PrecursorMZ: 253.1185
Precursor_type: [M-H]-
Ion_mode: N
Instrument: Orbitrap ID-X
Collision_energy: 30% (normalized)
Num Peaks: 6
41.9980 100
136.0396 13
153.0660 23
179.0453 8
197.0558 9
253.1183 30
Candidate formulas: C13H19FN2S (+1.9 ppm), C10H20F2N2OS (-2.6 ppm), C12H21ClF2O (+3.5 ppm), C12H18N2O4 (-3.5 ppm); 6 CHNOPSFCl formulas within 5 ppm
Formula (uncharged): C12H18N2O4
Write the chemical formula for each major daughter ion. 153.0660 C7H9N2O2-, 136.0396 C7H6NO2-, 41.9980 CNO-
In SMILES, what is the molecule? CC(C)(C)OC(=O)N1CC2(CC(=O)CC(=O)N2)C1
